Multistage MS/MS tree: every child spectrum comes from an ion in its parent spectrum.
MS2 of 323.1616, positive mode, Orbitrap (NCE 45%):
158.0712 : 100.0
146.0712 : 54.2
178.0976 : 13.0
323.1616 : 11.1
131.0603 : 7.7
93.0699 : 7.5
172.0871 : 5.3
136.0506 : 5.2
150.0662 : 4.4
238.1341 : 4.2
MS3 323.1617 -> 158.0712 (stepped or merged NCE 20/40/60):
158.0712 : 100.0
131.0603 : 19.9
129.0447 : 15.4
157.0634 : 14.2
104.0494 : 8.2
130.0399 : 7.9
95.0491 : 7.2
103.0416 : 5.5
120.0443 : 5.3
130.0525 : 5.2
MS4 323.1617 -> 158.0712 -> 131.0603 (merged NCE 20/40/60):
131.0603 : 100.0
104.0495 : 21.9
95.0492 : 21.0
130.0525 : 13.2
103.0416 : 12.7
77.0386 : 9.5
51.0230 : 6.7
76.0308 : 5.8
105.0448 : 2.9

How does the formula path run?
C17H19N6O+ -(C8H11N3O)-> C9H8N3+ -(CHN)-> C8H7N2+
Adduct	[M+H]+
Formula	C17H18N6O
Smiles	O=c1[nH]nc(C2C(C3CC3)CCN2c2ncnc3ccccc23)[nH]1
Name	3-[3-cyclopropyl-1-(quinazolin-4-yl)pyrrolidin-2-yl]-4,5-dihydro-1H-1,2,4-triazol-5-one
